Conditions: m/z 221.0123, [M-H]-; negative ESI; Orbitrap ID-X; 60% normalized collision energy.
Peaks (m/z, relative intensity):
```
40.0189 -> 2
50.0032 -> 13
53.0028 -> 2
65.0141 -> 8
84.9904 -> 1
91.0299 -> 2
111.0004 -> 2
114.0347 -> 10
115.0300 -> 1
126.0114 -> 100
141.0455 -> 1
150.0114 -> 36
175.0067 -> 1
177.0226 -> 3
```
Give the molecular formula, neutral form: C10H7ClN2O2
Translate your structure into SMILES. O=C(O)c1cnn(-c2ccc(Cl)cc2)c1
